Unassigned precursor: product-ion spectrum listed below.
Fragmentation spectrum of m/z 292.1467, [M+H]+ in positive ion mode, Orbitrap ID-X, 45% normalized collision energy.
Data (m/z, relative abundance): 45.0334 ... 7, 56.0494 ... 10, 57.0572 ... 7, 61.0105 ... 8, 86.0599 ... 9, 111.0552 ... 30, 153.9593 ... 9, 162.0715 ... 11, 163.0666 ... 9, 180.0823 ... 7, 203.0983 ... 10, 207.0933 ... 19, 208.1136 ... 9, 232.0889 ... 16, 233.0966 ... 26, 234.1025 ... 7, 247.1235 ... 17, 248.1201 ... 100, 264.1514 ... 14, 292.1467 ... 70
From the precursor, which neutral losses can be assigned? CO (carbon monoxide) to 264.1514; CH3NO (formamide (or NH3 + CO)) to 247.1235
Anyone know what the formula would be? C15H18FN3O2
Groups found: lactam, aniline nitrogen, benzene ring, morpholine, aryl fluoride
Top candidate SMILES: c1cc(C2=NNC(=O)CC2C)cc(F)c1N1CCOCC1
